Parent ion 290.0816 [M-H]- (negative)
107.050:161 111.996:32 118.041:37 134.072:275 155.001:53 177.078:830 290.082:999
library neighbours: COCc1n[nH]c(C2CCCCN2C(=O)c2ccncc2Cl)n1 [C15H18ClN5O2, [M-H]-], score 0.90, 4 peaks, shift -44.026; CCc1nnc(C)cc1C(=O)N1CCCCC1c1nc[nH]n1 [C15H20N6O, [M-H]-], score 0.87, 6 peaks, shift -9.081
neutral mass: 291.0887
candidate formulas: C13H14ClN5O (+0.6 ppm), C11H13N7OS (-4.6 ppm), C8H14ClF4N5 (+5.1 ppm), C14H17N3S2 (+8.5 ppm); 41 CHNOPSFCl formulas within 10 ppm
formula: C13H14ClN5O
fragments: 177.078 C8H9N4O-, 155.001 C6H4ClN2O-, 134.072 C7H8N3-, 118.041 C6H4N3-, 111.996 C5H3ClN-
smiles: O=C(c1ccncc1Cl)N1CCCCC1c1nc[nH]n1
name: 3-chloro-4-[2-(1H-1,2,4-triazol-3-yl)piperidine-1-carbonyl]pyridine
instrument: Bruker timsTOF Pro 2
collision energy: 20/40/60 eV combined
ccs: 163.4
